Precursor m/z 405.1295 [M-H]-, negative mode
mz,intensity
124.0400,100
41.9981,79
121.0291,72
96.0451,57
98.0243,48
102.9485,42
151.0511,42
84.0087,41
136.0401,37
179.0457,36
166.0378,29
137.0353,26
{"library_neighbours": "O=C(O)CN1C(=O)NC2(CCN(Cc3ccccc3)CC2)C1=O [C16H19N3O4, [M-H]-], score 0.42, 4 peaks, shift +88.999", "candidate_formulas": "C28H19FO2 (-0.3 ppm), C19H22N2O8 (-2.1 ppm), C13H18ClF3N10 (+2.8 ppm), C16H32Cl2O5S (+5.0 ppm); 86 CHNOPSFCl formulas within 5 ppm", "formula": "C19H22N2O8", "groups": "ester, lactam, alcohol, benzene ring, piperazine", "name": "Bicyclomycin benzoate", "smiles": "C=C1CCOC2(C(O)C(C)(O)COC(=O)c3ccccc3)NC(=O)C1(O)NC2=O", "instrument": "Orbitrap ID-X", "collision_energy": "60% (normalized)"}
